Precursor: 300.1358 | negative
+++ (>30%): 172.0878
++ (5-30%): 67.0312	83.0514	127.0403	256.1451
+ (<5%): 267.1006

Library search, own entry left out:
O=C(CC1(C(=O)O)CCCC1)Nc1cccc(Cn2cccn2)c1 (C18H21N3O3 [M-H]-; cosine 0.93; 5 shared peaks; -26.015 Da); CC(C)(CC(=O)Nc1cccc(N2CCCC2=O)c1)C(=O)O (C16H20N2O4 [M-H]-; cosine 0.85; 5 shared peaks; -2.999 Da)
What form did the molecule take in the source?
[M-H]-
Candidate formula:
C16H19N3O3
Any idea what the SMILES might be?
CC(C)(CC(=O)Nc1cccc(Cn2cccn2)c1)C(=O)O
Instrument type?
Bruker timsTOF Pro 2
Energy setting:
40 eV
CCS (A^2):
178.6
